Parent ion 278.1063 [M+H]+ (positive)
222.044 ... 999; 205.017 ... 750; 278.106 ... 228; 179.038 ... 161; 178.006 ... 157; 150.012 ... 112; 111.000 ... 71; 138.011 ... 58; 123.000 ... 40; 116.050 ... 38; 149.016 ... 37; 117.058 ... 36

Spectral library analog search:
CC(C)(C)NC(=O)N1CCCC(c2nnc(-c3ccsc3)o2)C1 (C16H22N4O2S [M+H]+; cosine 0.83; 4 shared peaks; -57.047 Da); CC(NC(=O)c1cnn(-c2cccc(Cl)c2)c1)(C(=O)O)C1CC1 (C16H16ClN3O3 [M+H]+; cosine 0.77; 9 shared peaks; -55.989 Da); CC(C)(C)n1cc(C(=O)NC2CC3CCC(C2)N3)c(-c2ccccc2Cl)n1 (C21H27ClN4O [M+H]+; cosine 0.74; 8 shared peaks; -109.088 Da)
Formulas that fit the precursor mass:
C7H15F4N5S (+2.1 ppm), C14H16ClN3O (+3.0 ppm), C9H13F6N3 (-8.5 ppm), C7H13ClFN9 (+8.6 ppm), C11H20ClN3OS (-9.2 ppm); 26 CHNOPSFCl formulas within 10 ppm
Formula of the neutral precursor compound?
C14H16ClN3O
What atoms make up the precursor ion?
C14H17ClN3O+
Major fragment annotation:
222.044 C10H9ClN3O+, 205.017 C10H6ClN2O+, 179.038 C9H8ClN2+
Neutral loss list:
C4H8 (butene) to 222.044
Calculate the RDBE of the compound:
8
Q: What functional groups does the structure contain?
amide, benzene ring, pyrazole, aryl chloride
Top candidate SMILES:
CC(C)(C)n1cc(C(N)=O)c(-c2ccccc2Cl)n1
MS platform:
Bruker timsTOF Pro 2
CE:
stepped 20/40/60 eV
Collision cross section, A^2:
165.1
